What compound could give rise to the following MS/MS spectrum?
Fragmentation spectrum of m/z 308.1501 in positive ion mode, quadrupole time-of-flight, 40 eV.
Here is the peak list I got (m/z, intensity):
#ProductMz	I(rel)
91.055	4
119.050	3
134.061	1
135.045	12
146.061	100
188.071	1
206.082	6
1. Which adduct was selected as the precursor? [M+H]+
2. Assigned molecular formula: C16H21NO5
3. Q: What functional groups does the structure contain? carboxylic acid, amide, benzene ring
4. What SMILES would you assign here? O=C(O)CCNC(=O)c1ccccc1COC1CCOCC1
